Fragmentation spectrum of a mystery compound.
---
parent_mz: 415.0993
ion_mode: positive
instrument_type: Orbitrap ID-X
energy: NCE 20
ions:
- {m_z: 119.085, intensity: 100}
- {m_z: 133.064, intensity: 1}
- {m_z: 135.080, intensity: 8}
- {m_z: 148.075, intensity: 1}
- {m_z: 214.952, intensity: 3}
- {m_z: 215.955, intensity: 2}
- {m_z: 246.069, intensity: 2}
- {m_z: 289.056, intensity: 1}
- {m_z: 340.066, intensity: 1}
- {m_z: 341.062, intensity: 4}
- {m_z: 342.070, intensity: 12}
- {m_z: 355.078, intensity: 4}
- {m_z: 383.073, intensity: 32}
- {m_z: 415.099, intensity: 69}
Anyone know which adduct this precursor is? [M+H]+
State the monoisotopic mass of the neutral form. 414.0917
Formula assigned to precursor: C20H20ClN4O2S+
Base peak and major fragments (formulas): 383.073 C19H16ClN4OS+, 355.078 C18H16ClN4S+, 341.062 C17H14ClN4S+
Which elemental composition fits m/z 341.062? C17H14ClN4S+
Precursor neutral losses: CH4O (methanol) to 383.073, C3H6O2 (C3H6O2 (methyl acetate or propionic acid)) to 341.062
Which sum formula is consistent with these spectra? C20H19ClN4O2S
Determine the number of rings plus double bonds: 13
Likely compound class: Organoheterocyclic compounds / Thienodiazepines
Which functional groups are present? ester, methoxy, benzene ring, thiophene, aryl chloride
Elucidated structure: COC(=O)CC1N=C(c2ccc(Cl)cc2)c2c(sc(C)c2C)-n2c(C)nnc21
